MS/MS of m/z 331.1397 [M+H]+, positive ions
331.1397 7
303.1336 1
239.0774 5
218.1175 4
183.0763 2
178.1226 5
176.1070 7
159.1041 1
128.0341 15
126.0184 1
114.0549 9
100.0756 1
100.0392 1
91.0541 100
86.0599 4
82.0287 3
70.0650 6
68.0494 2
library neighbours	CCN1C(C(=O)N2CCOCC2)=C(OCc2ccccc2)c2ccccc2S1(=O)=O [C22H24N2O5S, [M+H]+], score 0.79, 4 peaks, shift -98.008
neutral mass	330.1328
formula	C16H18N4O4
fragments	239.0774 C9H11N4O4+; 178.1226 C11H16NO+; 176.1070 C11H14NO+; 114.0549 C5H8NO2+; 91.0541 C7H7+; 86.0599 C4H8NO+; 70.0650 C4H8N+
neutral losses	C7H8 (toluene) to 239.0774
rdbe	10
smiles	O=C(O)Cn1cc(C(=O)N2CCC(OCc3ccccc3)C2)nn1
instrument	Orbitrap ID-X
collision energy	NCE 20
